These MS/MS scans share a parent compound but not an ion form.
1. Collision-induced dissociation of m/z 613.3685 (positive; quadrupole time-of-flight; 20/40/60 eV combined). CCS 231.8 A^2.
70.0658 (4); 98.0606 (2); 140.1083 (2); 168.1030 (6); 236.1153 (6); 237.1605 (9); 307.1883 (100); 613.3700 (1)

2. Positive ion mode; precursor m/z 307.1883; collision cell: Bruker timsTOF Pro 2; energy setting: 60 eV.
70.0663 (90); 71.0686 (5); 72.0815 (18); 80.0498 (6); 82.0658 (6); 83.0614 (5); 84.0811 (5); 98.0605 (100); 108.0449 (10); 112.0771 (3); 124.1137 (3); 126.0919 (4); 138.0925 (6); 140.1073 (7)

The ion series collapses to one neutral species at 306.1806 from 613.3685 as [2M+H]+; 306.1810 from 307.1883 as [M+H]+.
Anyone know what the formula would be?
C14H22N6O2
Which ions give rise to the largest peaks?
from the [M+H]+ precursor, 140.1073 C8H14NO+; 108.0449 C6H6NO+; 98.0605 C5H8NO+; 72.0815 C4H10N+; 70.0663 C4H8N+
Annotation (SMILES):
CC(C)N1CC(C(=O)N2CCCC2c2nnn[nH]2)CCC1=O
